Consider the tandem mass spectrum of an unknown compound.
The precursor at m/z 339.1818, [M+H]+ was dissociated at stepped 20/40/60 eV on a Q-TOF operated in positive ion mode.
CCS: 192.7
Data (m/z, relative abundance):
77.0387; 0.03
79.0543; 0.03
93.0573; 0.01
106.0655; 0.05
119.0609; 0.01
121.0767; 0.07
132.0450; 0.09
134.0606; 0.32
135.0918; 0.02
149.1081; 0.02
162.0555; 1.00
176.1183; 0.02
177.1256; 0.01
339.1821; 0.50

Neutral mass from [M+H]+: 339.1818 - 1.0073 = 338.1745 Da.
Elemental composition C19H22N4O2 (+0.7 ppm, RDBE 11), picked from 38 formulas within 10 ppm.
Fragment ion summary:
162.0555 C9H8NO2+, loss of C10H15N3
134.0606 C8H8NO+, loss of C11H15N3O
132.0450 C8H6NO+, loss of C11H17N3O
121.0767 C7H9N2+, loss of C12H14N2O2
106.0655 C7H8N+, loss of C12H15N3O2
For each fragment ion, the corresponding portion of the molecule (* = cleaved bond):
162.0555 *Cc1ccc2c(c1)NC(=O)CO2
Compound: c1(N2CCN(Cc3ccc4c(c3)NC(=O)CO4)CC2)cnccc1C; Formula: C19H22N4O2
